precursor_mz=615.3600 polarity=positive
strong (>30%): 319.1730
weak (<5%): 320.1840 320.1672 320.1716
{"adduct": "[2M+Na]+", "formula": "C14H24N4O3", "precursor_ion": "C28H48N8NaO6+", "instrument": "Bruker timsTOF Pro 2", "collision_energy": "20 eV", "ccs": "263.1"}
